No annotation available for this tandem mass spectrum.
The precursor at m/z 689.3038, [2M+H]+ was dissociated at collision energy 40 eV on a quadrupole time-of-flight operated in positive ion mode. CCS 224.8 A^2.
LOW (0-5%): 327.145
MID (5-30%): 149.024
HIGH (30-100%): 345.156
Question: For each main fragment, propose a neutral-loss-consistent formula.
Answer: 149.024 C8H5O3+
Question: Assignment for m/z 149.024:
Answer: C8H5O3+
Question: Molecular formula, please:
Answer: C17H20N4O4
Question: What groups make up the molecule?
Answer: carboxylic acid; amide; benzene ring; piperidine
Question: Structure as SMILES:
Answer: CCn1c(C2CCN(C(=O)c3ccc(C(=O)O)cc3)CC2)n[nH]c1=O
